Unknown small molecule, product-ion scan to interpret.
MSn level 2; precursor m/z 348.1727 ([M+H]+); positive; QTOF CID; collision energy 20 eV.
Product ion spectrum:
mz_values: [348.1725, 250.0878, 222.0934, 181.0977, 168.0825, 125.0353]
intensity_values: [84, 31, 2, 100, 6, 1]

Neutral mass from [M+H]+: 348.1727 - 1.0073 = 347.1654 Da.
52 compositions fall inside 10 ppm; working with C18H22FN3O3 (+2.6 ppm; RDBE 9).
Assigned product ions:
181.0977 C9H13N2O2+, loss of C9H10FNO
168.0825 C9H11FNO+, loss of C9H12N2O2
Matched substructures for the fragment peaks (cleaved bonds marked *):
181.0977 *C(=O)CCc1nc(C(C)(C)C)no1
168.0825 *N1CC(C)Oc2c(F)cccc21
The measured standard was 3-(3-tert-butyl-1,2,4-oxadiazol-5-yl)-1-(8-fluoro-2-methyl-3,4-dihydro-2H-1,4-benzoxazin-4-yl)propan-1-one (C18H22FN3O3), SMILES CC1CN(C(=O)CCc2nc(C(C)(C)C)no2)c2cccc(F)c2O1.
